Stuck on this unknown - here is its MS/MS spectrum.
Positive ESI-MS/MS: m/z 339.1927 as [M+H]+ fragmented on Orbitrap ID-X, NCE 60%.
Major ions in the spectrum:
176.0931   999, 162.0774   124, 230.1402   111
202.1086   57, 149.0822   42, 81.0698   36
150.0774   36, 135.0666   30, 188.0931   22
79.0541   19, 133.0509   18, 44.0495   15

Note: [M+H]+ assumed; M = 339.1927 - 1.0073 = 338.1854 Da.
Tolerance 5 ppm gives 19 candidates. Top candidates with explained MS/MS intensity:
C18H22N6O -0.3 ppm, 100%
C10H24ClFN10 -1.1 ppm, 12%
C15H23FN6O2 -3.6 ppm, 100%
Coverage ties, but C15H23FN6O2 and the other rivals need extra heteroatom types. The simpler C18H22N6O is right (-0.3 ppm; RDBE 11).
Diagnostic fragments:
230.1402 C12H16N5+, loss of C6H7NO
202.1086 C10H12N5+, loss of C8H11NO
176.0931 C8H10N5+, loss of C10H13NO
162.0774 C7H8N5+, loss of C11H15NO
150.0774 C6H8N5+, loss of C12H15NO
135.0666 C6H7N4+, loss of C12H16N2O
81.0698 C6H9+, loss of C12H14N6O
Assign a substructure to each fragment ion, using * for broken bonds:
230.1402 *CC1CCCN(c2ncnc3c2ncn3C)C1
150.0774 *N(*)c1ncnc2c1ncn2C
135.0666 *c1ncnc2c1ncn2C
Candidate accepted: n1cnc2c(ncn2C)c1N1CCCC(COc2cccc(C)n2)C1, C18H22N6O.
